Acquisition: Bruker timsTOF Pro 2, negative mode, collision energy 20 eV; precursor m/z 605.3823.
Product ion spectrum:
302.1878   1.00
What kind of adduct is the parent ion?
[2M-H]-
What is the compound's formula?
C17H25N3O2
Elemental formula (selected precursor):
C34H49N6O4-
